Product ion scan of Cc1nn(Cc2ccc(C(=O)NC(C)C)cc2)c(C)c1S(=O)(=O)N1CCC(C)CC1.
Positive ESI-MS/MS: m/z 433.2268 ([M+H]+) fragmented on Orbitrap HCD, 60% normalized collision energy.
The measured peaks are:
58.0648 (int. 14) C3H8N+
91.0538 (int. 100) C7H7+
98.0960 (int. 6) C6H12N+
105.0695 (int. 13)
106.0647 (int. 33) C7H8N+
116.0491 (int. 3) C8H6N+
118.0409 (int. 5)
119.0487 (int. 7) C8H7O+
131.0852 (int. 5)
133.1008 (int. 8)
134.0597 (int. 13) C8H8NO+
148.1117 (int. 37) C10H14N+
158.0960 (int. 8) C11H12N+
159.0801 (int. 4) C11H11O+
176.1068 (int. 33) C11H14NO+
212.1182 (int. 3) C13H14N3+
